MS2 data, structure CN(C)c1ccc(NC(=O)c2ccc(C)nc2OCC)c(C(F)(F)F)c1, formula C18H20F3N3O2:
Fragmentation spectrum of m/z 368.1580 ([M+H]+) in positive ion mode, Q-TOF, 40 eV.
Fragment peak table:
164.071=100 [C9H10NO2+]
136.040=73 [C7H6NO2+]
190.072=10 [C8H9F3N2+]
300.115=5 [C16H15FN3O2+]
252.114=4 [C15H14N3O+]
108.045=3 [C6H6NO+]
325.103=3 [C15H14F3N3O2+]
322.118=3 [C16H15F3N3O+]
353.135=2 [C17H18F3N3O2+]
136.076=2
253.121=2
